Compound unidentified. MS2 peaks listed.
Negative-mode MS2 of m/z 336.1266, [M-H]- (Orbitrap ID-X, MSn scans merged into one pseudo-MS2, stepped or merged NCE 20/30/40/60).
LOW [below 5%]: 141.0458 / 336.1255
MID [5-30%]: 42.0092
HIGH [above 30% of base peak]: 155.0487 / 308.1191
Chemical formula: C17H23NO4S. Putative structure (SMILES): CCOc1ccc(C(C)(C)C)cc1S(=O)(=O)NCc1ccco1.
